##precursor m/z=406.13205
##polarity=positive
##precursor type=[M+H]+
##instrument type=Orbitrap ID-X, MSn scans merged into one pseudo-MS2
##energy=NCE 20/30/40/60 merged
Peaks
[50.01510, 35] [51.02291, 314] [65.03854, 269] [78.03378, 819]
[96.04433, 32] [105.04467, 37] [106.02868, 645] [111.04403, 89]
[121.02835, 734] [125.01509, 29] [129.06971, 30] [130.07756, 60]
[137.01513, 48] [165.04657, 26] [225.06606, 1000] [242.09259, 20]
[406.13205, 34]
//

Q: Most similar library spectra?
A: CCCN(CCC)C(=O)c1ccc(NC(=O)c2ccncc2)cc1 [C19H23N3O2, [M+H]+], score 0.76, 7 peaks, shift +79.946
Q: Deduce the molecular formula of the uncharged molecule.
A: C23H20ClN3O2
Q: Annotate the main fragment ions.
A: 225.06606 C13H9N2O2+; 137.01513 C8H6Cl+; 130.07756 C10H10+; 106.02868 C6H4NO+; 105.04467 C6H5N2+; 78.03378 C5H4N+; 51.02291 C4H3+; 50.01510 C4H2+
Q: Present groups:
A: amide, benzene ring, pyridine, aryl chloride
Q: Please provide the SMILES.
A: O=C(Nc1ccc(C(=O)NCC2(c3ccc(Cl)cc3)CC2)cc1)c1ccncc1
